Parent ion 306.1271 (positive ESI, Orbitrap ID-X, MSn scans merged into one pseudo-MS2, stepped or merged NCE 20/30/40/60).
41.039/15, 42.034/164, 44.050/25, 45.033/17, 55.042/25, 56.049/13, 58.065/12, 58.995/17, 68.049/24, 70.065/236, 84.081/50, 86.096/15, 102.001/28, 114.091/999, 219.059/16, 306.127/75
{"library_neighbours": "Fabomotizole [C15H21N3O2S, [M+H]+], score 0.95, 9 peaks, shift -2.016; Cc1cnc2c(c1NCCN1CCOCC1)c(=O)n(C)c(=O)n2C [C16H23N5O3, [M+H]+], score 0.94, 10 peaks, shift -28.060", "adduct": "[M+H]+", "formula": "C15H19N3O2S", "smiles": "Cc1ccc(-c2nnc(SCCN3CCOCC3)o2)cc1"}
